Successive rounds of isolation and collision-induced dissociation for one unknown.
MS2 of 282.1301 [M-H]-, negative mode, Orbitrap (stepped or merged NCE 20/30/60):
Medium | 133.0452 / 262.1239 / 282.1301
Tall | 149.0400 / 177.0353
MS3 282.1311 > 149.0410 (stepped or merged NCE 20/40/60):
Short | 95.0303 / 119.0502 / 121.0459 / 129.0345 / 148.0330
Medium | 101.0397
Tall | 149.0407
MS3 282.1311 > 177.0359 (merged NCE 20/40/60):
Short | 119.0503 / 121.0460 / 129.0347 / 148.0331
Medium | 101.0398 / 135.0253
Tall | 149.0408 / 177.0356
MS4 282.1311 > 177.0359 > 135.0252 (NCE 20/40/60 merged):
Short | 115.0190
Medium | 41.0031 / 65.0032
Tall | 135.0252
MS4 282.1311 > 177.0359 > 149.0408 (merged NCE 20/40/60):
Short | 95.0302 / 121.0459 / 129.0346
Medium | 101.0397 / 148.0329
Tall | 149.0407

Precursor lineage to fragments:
C15H18F2NO2- -(C6H12FNO)-> C9H6FO-
C15H18F2NO2- -(C5H12FN)-> C10H6FO2- -(C2H2O)-> C8H4FO-
C15H18F2NO2- -(C5H12FN)-> C10H6FO2- -(CO)-> C9H6FO-
Formula: C15H19F2NO2
Smiles: CC(C)(C)N1CC(C(=O)O)C(c2ccc(F)cc2F)C1
